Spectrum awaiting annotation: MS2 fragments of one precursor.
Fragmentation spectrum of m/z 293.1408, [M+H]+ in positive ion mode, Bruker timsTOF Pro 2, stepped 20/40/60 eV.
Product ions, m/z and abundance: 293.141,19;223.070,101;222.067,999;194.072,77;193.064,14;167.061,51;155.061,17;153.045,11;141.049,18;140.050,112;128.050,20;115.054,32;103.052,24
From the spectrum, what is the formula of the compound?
C17H16N4O
Structure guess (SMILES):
CN(C(=O)c1cnn2c(-c3ccccc3)ccnc12)C1CC1
